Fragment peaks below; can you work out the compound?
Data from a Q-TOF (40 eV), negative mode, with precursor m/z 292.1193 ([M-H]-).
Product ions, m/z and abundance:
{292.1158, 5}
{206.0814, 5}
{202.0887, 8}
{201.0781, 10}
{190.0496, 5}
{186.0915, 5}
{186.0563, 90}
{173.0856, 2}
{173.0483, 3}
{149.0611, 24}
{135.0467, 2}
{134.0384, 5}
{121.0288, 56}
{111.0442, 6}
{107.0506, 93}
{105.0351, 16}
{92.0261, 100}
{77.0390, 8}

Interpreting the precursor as [M-H]- gives M = 292.1193 + 1.0073, i.e. 293.1266 Da.
How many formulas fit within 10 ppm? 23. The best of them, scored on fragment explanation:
C15H19NO5 +0.9 ppm, 99%
C8H19N7O3S -1.5 ppm, 100%
C9H20N5O4P +4.4 ppm, 100%
Tied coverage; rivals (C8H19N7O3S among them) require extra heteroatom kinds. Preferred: C15H19NO5, +0.9 ppm, RDBE 7.
Annotated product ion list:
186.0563 C11H8NO2-, loss of C4H10O3
149.0611 C9H9O2-, loss of C6H9NO3
121.0288 C7H5O2-, loss of C8H13NO3
107.0506 C7H7O-, loss of C8H11NO4
92.0261 C6H4O-, loss of C9H14NO4
Match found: C15H19NO5 / COc1ccc(C(=O)NC(C)(C(=O)O)C2CC2)c(OC)c1
